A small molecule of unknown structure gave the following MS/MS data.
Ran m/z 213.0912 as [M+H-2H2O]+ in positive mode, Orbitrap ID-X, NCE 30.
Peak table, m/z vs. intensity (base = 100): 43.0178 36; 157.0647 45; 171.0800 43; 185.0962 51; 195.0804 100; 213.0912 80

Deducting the [M+H-2H2O]+ adduct from the precursor gives 213.0912 + 35.0139 = 248.1051 Da.
Only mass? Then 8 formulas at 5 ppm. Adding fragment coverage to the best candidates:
C14H16O4 +0.8 ppm, 100%
C7H16N6O2S -2.0 ppm, 0%
C11H17FO5 -3.8 ppm, 13%
C9H17ClN4O2 +4.2 ppm, 0%
C8H17N4O3P +4.9 ppm, 45%
The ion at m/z 185.0962 discriminates the candidates: C14H16O4 gives C13H13O+, while C8H17N4O3P offers no subformula.
Final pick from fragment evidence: C14H16O4, at +0.8 ppm, RDBE 7.
How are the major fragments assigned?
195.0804 C14H11O+, loss of water (H2O)
185.0962 C13H13O+, loss of carbon monoxide (CO)
171.0800 C12H11O+, loss of C2H2O
157.0647 C11H9O+, loss of C3H4O
43.0178 C2H3O+, loss of C12H10O
Compound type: Benzopyrans / 2-benzopyrans
Q: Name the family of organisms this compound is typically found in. Trichocomaceae
Identification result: 3-(4-Oxopentyl)-8-hydroxy-3,4-dihydro-1H-2-benzopyran-1-one (C14H16O4) with SMILES O=C(C)CCCC1Cc2cccc(O)c2C(=O)O1.
